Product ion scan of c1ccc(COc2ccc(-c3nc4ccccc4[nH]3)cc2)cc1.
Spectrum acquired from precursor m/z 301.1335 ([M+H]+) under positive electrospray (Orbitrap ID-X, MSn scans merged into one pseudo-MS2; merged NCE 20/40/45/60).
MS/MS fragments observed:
65.038 ... 10 C5H5+ / 77.038 ... 15 C6H5+ / 91.054 ... 13 C7H7+ / 156.068 ... 12 / 181.076 ... 87 C12H9N2+ / 182.084 ... 100 C12H10N2+ / 210.079 ... 70 C13H10N2O+ / 301.133 ... 27 C20H17N2O+
